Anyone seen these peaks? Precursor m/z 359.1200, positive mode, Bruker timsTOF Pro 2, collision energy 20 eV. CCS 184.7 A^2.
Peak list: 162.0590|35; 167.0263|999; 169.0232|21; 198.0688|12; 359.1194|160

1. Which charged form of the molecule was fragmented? [M+H]+
2. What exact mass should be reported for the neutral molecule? 358.1118
3. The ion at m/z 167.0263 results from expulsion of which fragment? C7H16N2O2S
4. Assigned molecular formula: C16H23ClN2O3S
5. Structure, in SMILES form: Cc1cc(Cl)c(C(=O)N(C)C2CCN(S(C)(=O)=O)CC2)cc1C
6. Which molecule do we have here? 2-chloro-N-(1-methanesulfonylpiperidin-4-yl)-N,4,5-trimethylbenzamide
